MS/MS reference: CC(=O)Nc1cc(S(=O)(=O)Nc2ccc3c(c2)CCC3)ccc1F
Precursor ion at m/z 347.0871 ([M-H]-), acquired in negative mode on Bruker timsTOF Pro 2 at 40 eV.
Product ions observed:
S [30-100%]: 131.038 [C8H5NO-] / 132.082 [C9H10N-] / 327.082 [C17H15N2O3S-]. M [5-30%]: 131.075 [C9H9N-] / 151.043 / 194.999 [C8H5NO3S-] / 263.119. W [0-5%]: 109.033 / 130.066 [C9H8N-] / 248.094.
CCS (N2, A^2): 179.1
